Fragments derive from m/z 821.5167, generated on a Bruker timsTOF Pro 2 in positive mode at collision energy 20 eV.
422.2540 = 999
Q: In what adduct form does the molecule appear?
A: [2M+Na]+
Q: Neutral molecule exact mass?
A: 399.2634
Q: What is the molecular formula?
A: C22H33N5O2
